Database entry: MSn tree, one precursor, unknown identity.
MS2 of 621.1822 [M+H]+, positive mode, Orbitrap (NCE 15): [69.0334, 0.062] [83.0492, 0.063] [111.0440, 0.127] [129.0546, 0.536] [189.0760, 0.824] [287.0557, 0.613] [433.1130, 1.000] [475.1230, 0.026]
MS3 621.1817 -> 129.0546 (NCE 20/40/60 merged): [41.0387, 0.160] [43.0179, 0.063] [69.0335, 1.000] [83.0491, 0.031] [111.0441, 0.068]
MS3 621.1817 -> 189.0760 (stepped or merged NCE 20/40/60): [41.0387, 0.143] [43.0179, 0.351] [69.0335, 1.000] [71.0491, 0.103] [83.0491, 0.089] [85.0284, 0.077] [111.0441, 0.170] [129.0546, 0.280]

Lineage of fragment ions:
C29H33O15+ -(C23H24O12)-> C6H9O3+
C29H33O15+ -(C21H20O10)-> C8H13O5+
1. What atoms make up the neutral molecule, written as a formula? C29H32O15
2. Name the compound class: Phenylpropanoids and polyketides > Flavonoids > Flavonoid glycosides
3. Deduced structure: C1(OC(C)=O)C(C)OC(Oc2c(-c3ccc(O)cc3)oc3cc(OC4OC(C)C(O)C(O)C4O)cc(O)c3c2=O)C(O)C1O
